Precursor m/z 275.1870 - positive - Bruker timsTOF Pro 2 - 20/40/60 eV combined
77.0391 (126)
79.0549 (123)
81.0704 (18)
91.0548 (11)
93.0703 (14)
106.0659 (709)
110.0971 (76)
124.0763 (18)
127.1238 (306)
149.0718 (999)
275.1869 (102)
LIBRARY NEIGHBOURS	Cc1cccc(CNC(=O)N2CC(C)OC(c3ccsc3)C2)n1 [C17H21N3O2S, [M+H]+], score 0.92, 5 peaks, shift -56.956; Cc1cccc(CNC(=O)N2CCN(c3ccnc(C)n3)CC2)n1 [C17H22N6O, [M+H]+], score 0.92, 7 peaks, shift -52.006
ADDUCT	[M+H]+
CANDIDATE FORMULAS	C15H22N4O (+1.3 ppm), C13H27N2O2P (-4.7 ppm), C10H22F4N4 (+6.1 ppm); 8 CHNOPSFCl formulas within 10 ppm
FORMULA	C15H22N4O
FRAGMENTS	149.0718 C8H9N2O+; 127.1238 C7H15N2+; 106.0659 C7H8N+; 79.0549 C6H7+; 77.0391 C6H5+
SMILES	Cc1cccc(CNC(=O)N2CC(N)C3(CCC3)C2)n1
